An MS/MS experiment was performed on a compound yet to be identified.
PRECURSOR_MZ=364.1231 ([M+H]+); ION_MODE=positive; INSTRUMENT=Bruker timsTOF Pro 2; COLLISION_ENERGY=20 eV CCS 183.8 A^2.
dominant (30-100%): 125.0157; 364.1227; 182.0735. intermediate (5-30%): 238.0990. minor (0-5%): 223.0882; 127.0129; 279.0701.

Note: [M+H]+ assumed; M = 364.1231 - 1.0073 = 363.1158 Da.
Mass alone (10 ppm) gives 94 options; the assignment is C18H19ClFN3O2, error +2.3 ppm, RDBE 10.
Explained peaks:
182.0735 C10H13ClN+, loss of C8H7FN2O2
125.0157 C7H6Cl+, loss of C11H14FN3O2; chlorobenzyl
Annotation: N(C(=O)CN(CC)Cc1ccc(Cl)cc1)c1ccc(F)c(C(N)=O)c1, C18H19ClFN3O2
